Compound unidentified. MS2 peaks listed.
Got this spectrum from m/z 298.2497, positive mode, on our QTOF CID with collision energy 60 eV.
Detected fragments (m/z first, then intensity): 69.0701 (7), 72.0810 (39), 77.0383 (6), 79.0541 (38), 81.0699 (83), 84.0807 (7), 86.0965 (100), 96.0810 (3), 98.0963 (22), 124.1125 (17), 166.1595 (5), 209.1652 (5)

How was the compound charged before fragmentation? [M+H]+. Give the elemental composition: C16H31N3O2. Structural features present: alcohol, tertiary amine, urea, piperidine. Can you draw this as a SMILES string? N(C(=O)NCC(C)(C)O)C1CCC(N2CCCCC2)CC1.
